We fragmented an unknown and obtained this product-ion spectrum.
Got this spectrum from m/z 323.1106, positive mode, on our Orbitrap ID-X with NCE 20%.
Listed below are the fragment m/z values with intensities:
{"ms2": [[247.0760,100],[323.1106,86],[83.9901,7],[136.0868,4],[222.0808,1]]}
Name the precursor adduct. [M+H]+. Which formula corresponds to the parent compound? C13H18N6S2. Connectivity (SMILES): c1(-c2nn3c(CSCCC)nnc3s2)cc(C(C)C)[nH]n1.
